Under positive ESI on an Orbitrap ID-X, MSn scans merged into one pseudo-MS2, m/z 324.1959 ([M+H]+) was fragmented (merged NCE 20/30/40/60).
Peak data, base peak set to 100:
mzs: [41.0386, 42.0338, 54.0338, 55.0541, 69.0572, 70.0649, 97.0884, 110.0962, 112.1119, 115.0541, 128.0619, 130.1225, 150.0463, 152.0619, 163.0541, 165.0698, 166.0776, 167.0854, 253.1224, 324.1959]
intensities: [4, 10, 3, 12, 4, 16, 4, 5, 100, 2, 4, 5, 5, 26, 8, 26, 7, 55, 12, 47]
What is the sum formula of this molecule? C21H25NO2. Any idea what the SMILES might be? c1(C(C(=O)OC(C)CN2CCCC2)c2ccccc2)ccccc1.
